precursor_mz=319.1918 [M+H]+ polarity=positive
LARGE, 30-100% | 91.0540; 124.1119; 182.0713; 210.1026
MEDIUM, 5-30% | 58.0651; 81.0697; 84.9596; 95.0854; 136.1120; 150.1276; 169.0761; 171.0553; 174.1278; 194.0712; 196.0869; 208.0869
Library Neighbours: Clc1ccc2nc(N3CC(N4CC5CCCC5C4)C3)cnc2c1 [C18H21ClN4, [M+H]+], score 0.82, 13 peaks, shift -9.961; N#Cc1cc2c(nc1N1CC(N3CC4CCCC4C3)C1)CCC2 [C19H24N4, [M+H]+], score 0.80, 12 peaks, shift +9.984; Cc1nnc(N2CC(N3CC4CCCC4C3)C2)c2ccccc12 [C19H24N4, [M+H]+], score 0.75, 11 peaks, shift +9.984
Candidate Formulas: C20H22N4 (+0.2 ppm), C12H23F5N4 (+0.7 ppm), C16H27FO5 (+0.9 ppm), C9H25ClF2N8 (-4.3 ppm); 9 CHNOPSFCl formulas within 5 ppm
Formula: C20H22N4
Rdbe: 12
Smiles: N#Cc1cc(N2CC(N3CC4CCCC4C3)C2)nc2ccccc12
Instrument: Orbitrap ID-X
Collision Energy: NCE 60
